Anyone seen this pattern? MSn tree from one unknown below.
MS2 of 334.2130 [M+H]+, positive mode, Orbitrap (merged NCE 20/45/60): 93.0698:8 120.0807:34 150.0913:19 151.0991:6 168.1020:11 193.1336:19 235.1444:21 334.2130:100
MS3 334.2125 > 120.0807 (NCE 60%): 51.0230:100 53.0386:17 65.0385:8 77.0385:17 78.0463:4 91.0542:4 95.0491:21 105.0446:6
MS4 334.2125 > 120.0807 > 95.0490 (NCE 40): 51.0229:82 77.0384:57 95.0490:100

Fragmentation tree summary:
C18H28N3O3+ -(C10H18N2O3)-> C8H10N+
Q: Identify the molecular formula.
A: C18H27N3O3
Q: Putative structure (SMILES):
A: COc1c(C)cnc(CN2CCOC(C(=O)N3CCCC3)C2)c1C
Q: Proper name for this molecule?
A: 4-[(4-methoxy-3,5-dimethylpyridin-2-yl)methyl]-2-(pyrrolidine-1-carbonyl)morpholine
